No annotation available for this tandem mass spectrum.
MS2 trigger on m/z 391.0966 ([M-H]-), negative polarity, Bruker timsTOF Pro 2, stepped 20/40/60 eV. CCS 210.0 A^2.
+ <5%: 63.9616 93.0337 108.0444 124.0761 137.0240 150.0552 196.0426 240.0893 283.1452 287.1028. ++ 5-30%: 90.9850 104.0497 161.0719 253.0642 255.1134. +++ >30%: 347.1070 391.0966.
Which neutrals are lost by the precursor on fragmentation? CO2 (carbon dioxide) to 347.1070. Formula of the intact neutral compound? C18H20N2O6S. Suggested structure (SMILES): Cc1oc(CN(C)C(=O)c2ccc(N3CCCS3(=O)=O)cc2)cc1C(=O)O.
